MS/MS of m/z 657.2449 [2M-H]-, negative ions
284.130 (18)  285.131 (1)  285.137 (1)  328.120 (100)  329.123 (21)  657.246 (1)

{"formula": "C18H19NO5", "fragments": "328.120 C18H18NO5-, 284.130 C17H18NO3-", "smiles": "Cc1cc(C(=O)NC2CCOc3c2ccc(C)c3C)oc1C(=O)O", "instrument": "Bruker timsTOF Pro 2", "collision_energy": "20 eV", "ccs": "246.4"}
